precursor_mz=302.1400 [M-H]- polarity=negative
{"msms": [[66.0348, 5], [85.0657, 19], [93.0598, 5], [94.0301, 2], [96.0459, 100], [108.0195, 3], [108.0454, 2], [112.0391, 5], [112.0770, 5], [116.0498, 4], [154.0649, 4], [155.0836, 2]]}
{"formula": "C17H21NO4", "fragments": "112.0391 C5H6NO2-; 96.0459 C5H6NO-; 85.0657 C5H9O-", "smiles": "O=C(O)c1ccccc1C1CCN(C(=O)C2CC(O)C2)CC1", "name": "2-{1-[(1s,3s)-3-hydroxycyclobutanecarbonyl]piperidin-4-yl}benzoic acid", "instrument": "Bruker timsTOF Pro 2", "collision_energy": "60 eV", "ccs": "177.9"}
